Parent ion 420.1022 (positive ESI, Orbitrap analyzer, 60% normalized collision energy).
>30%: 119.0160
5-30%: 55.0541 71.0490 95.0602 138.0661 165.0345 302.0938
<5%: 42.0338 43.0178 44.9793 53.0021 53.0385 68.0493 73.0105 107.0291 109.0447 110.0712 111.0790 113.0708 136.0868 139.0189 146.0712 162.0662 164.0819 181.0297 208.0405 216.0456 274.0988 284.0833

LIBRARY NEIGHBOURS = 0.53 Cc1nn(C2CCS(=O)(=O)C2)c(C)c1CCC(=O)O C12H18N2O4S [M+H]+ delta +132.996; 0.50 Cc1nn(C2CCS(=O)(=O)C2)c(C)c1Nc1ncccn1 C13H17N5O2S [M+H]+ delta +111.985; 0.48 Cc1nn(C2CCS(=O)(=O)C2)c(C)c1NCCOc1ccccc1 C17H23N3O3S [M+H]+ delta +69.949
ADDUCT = [M+H]+
CANDIDATE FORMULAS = C19H18FN3O5S (-0.5 ppm), C14H19ClFN7O3S (+1.6 ppm), C20H11F2N7O2 (+1.7 ppm), C14H22ClN7O2S2 (-3.7 ppm), C17H23FNO6PS (-4.4 ppm); 115 CHNOPSFCl formulas within 5 ppm
FORMULA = C19H18FN3O5S
SMILES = Cc1nn(C2CCS(=O)(=O)C2)c(C)c1NC(=O)c1cc(=O)c2ccc(F)cc2o1
